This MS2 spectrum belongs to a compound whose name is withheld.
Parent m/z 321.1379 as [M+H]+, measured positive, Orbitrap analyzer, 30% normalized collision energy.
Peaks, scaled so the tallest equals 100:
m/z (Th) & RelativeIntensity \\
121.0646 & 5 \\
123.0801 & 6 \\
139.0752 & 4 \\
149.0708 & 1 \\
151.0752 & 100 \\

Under [M+H]+, neutral M equals 321.1379 - 1.0073 = 320.1306 Da.
Searched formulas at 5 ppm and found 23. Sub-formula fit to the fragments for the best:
C15H20N4O2S -0.2 ppm, 100%
C13H22FN2O4P +1.6 ppm, 100%
C12H18F2N4O4 +3.2 ppm, 100%
C12H21FN4O3S -3.8 ppm, 100%
C17H21ClN2O2 +4.6 ppm, 100%
The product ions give C15H20N4O2S and C12H18F2N4O4 the same support; formula: C15H20N4O2S (-0.2 ppm, RDBE 8).
Here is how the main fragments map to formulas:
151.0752 C9H11O2+, loss of C6H10N4S
139.0752 C8H11O2+, loss of C7H10N4S
123.0801 C8H11O+, loss of C7H10N4OS
121.0646 C8H9O+, loss of C7H12N4OS
Substructures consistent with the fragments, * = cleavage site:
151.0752 *Cc1cc(OC)ccc1OC
139.0752 *c1cc(OC)ccc1OC
Correct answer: COc1ccc(OC)c(CN2CCN(c3nncs3)CC2)c1 with formula C15H20N4O2S
